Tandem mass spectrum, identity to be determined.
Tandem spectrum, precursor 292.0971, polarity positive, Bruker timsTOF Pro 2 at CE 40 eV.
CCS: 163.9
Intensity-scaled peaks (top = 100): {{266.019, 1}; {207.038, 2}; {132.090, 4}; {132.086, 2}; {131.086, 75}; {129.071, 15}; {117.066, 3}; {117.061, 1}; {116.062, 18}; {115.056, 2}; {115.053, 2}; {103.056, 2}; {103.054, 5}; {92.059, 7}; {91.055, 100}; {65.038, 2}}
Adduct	[M+Na]+
Formula	C13H19NO3S
Smiles	COCCS(=O)(=O)NC(c1ccccc1)C1CC1
Name	N-[cyclopropyl(phenyl)methyl]-2-methoxyethane-1-sulfonamide
